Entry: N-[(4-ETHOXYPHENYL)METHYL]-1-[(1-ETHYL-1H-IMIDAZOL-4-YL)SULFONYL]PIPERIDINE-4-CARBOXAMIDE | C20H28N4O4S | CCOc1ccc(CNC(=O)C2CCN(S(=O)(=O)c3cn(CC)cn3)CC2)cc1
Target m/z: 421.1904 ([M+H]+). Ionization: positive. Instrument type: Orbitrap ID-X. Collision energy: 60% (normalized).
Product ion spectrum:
107.0487 999
135.0800 202
171.0018 56
177.0324 25
172.0055 25
188.0486 20
